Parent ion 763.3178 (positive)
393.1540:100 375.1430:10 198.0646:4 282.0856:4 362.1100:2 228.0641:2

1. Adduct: [2M+Na]+
2. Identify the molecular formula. C19H22N4O4
3. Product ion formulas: 375.1430 C19H20N4NaO3+, 282.0856 C13H13N3NaO3+, 198.0646 C9H9N3NaO+
4. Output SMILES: CNC(=O)Nc1cccc(NC(=O)C2CCCCN2C(=O)c2ccco2)c1
5. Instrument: Bruker timsTOF Pro 2
6. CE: stepped 20/40/60 eV
7. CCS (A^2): 268.6
